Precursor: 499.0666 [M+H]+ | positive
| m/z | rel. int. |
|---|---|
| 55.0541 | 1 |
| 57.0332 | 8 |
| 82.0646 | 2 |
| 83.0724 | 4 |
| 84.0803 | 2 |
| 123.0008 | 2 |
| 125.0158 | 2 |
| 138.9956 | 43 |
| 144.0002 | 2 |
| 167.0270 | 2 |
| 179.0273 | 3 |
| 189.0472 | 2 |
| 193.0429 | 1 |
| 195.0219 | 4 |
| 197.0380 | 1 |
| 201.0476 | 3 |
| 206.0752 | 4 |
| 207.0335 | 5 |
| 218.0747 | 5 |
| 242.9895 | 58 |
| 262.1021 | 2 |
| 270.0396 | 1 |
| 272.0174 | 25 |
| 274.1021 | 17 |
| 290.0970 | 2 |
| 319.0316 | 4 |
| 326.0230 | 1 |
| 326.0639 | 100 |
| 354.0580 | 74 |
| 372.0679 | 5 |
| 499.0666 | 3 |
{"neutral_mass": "498.0599", "formula": "C20H20ClFN4O4S2", "smiles": "CCc1nc(-c2csc(S(=O)(=O)N3CCCC(C(=O)Nc4ccc(F)c(Cl)c4)C3)c2)no1", "instrument": "Orbitrap ID-X", "collision_energy": "NCE 20/30/60 merged"}
